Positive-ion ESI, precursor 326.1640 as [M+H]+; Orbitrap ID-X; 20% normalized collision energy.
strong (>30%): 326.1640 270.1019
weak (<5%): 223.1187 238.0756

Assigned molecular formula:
C14H23N5O2S
Assigned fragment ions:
270.1019 C10H16N5O2S+
Q: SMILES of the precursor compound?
CCC(C)Sc1nnc(-c2cn(C)nc2OC)n1CCOC
